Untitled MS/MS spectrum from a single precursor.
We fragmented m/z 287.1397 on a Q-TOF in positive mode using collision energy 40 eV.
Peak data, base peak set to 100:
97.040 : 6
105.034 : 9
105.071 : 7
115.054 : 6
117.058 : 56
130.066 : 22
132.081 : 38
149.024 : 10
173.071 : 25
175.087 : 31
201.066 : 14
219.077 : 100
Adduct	[M+H]+
Precursor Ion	C16H19N2O3+
Fragments	219.077 C11H11N2O3+, 201.066 C11H9N2O2+, 175.087 C10H11N2O+, 173.071 C10H9N2O+, 105.034 C7H5O+
Diagnostic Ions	105.034 = benzoyl
Formula	C16H18N2O3
Rdbe	9
Smiles	c1(C)c[nH]c(=O)n1-c1ccc(C(=O)OC2CCCC2)cc1
